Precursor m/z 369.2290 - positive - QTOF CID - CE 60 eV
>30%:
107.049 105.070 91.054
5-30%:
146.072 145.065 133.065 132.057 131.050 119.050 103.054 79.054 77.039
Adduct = [M+H]+
Formula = C21H28N4O2
Groups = lactam, secondary amine, benzene ring, pyrazole
Smiles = CN1C(=O)CC(CNCc2ccccc2OCC2CC2)C1c1cnn(C)c1
